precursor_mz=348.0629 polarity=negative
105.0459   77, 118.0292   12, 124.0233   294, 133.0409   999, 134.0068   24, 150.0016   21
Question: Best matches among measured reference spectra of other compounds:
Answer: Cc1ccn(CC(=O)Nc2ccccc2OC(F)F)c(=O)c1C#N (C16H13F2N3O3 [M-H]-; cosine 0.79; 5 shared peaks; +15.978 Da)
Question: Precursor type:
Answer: [M-H]-
Question: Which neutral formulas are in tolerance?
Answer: C16H13F2N3O2S (+1.5 ppm), C13H17ClF5NS (+3.3 ppm), C10H16ClN7O3S (-6.3 ppm), C11H11F4N7S (-8.9 ppm); 106 CHNOPSFCl formulas within 10 ppm
Question: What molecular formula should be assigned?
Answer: C16H13F2N3O2S
Question: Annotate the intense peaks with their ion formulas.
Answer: 133.0409 C7H5N2O-, 105.0459 C6H5N2-
Question: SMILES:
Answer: FC(F)Sc1ccccc1NC(=O)Cn1ccc(C)c(C#N)c1=O
Question: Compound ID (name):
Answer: 2-(3-cyano-4-methyl-2-oxo-1,2-dihydropyridin-1-yl)-N-{2-[(difluoromethyl)sulfanyl]phenyl}acetamide
Question: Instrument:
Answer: Bruker timsTOF Pro 2
Question: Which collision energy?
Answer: 60 eV
Question: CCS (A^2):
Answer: 176.2
